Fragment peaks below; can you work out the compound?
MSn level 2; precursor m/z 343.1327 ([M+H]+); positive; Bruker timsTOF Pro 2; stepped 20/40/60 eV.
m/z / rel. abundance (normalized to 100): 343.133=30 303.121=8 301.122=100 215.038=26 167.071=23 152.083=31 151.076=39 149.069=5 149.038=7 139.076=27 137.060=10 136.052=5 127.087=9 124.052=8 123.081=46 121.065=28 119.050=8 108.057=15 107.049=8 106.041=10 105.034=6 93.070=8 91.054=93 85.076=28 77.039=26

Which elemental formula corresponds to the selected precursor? C15H23N2O5S+. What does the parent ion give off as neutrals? C2H2O (ketene) to 301.122. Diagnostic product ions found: 77.039 = phenyl. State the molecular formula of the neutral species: C15H22N2O5S. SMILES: O=C(C)N1CCN(S(=O)(=O)c2cc(OC)c(C)cc2OC)CC1. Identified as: 1-[4-(2,5-dimethoxy-4-methylbenzenesulfonyl)piperazin-1-yl]ethan-1-one.
